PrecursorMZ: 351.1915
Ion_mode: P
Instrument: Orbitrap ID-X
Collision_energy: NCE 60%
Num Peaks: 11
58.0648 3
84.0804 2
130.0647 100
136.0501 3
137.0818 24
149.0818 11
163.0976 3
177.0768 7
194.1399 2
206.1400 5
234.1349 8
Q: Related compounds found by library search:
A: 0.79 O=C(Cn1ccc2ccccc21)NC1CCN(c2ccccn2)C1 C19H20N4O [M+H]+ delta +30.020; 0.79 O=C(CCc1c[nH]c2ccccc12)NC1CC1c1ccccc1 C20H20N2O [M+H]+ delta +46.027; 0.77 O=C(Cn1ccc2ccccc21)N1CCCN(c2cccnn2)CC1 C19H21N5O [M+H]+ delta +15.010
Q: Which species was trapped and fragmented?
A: [M+H]+
Q: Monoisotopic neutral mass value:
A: 350.1855
Q: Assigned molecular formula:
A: C19H22N6O
Q: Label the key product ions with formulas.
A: 234.1349 C11H16N5O+; 177.0768 C8H9N4O+; 149.0818 C7H9N4+; 137.0818 C6H9N4+; 130.0647 C9H8N+
Q: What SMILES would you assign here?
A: CN1CCN(c2cc(NC(=O)Cn3ccc4ccccc43)ncn2)CC1
